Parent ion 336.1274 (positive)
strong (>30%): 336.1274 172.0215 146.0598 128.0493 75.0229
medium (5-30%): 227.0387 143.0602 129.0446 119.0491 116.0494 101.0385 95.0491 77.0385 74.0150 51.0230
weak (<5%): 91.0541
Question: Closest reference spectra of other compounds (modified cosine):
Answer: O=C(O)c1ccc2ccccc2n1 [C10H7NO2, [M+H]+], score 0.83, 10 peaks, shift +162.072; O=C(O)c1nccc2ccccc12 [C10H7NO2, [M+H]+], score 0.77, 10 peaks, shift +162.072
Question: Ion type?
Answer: [M+H]+
Question: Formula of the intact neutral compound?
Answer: C18H17N5S
Question: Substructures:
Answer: benzene ring, pyridine
Question: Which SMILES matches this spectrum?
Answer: c1ccc2nc(-c3nn4c(C5CCCCC5)nnc4s3)ccc2c1
Question: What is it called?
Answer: 2-(3-cyclohexyl[1,2,4]triazolo[3,4-b][1,3,4]thiadiazol-6-yl)quinoline
Question: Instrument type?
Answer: Orbitrap ID-X, MSn scans merged into one pseudo-MS2
Question: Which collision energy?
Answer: stepped or merged NCE 20/40/60
